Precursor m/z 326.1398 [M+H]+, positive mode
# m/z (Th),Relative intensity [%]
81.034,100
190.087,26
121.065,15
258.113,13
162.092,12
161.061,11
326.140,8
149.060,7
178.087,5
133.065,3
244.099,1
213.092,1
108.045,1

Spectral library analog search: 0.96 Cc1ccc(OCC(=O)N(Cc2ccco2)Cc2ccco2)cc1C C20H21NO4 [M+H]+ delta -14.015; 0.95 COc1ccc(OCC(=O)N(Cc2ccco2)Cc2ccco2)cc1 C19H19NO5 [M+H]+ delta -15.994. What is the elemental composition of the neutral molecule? C19H19NO4. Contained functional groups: amide, benzene ring, furan. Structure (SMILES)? c1(CN(Cc2ccco2)C(=O)COc2ccc(C)cc2)ccco1. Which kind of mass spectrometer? Bruker timsTOF Pro 2. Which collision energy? 20 eV. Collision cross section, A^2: 178.6.
